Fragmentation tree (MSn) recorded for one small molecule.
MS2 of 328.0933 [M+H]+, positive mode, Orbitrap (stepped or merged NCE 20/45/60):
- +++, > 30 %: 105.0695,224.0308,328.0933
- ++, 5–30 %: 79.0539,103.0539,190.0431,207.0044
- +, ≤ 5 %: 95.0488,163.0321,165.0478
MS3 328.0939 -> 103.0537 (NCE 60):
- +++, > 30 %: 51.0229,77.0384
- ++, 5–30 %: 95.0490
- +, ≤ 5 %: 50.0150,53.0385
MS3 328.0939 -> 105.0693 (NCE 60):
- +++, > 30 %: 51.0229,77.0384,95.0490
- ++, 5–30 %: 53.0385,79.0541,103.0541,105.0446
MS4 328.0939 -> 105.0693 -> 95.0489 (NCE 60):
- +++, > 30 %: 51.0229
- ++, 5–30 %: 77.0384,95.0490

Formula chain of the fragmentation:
C17H18N3S2+ -(C9H11N3S2)-> C8H7+
C17H18N3S2+ -(C9H9N3S2)-> C8H9+
- Determine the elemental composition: C17H17N3S2
- SMILES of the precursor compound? Nc1nc(SCCc2ccccc2)nc2sc3c(c12)CCC3
